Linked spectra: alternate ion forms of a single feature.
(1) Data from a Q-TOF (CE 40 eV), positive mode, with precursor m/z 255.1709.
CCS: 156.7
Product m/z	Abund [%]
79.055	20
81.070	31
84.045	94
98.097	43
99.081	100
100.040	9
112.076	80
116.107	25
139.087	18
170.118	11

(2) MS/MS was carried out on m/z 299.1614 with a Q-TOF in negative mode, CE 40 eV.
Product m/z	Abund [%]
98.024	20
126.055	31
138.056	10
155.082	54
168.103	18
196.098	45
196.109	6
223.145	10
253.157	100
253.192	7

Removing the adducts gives 254.1636 from 255.1709 as [M+H]+, 254.1632 from 299.1614 as [M+HCOO]-.
1. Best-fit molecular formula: C13H22N2O3
2. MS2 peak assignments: from the [M+H]+ precursor, 112.076 C6H10NO+, 99.081 C6H11O+, 98.097 C6H12N+, 84.045 C4H6NO+, 81.070 C6H9+
3. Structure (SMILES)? CCN1CC(C(=O)NC2(C)CCOC2C)CC1=O
